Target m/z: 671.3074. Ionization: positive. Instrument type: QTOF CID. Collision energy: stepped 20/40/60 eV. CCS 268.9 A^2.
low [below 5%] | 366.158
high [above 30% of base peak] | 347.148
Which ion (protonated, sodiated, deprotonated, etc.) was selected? [2M+Na]+
Composition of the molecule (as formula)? C18H20N4O2
From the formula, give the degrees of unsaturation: 11
